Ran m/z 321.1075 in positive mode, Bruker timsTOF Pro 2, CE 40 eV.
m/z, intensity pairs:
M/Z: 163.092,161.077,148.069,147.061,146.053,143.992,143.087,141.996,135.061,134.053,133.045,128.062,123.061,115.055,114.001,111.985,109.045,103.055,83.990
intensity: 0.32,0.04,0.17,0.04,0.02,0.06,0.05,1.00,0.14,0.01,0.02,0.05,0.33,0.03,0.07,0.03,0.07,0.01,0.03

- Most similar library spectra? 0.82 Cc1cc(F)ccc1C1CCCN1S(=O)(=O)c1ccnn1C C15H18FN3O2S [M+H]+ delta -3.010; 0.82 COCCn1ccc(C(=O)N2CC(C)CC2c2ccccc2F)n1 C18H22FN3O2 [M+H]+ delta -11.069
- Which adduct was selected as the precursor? [M+H]+
- Formula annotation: C16H17FN2O2S
- Which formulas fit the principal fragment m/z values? 163.092 C11H12F+; 148.069 C10H9F+; 141.996 C5H4NO2S+; 135.061 C9H8F+; 128.062 C10H8+; 123.061 C8H8F+; 114.001 C4H4NOS+; 109.045 C7H6F+
- Which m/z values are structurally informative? 109.045 = fluorobenzyl
- Structure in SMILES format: Cc1cc(F)ccc1C1CCCN1C(=O)c1csc(CO)n1
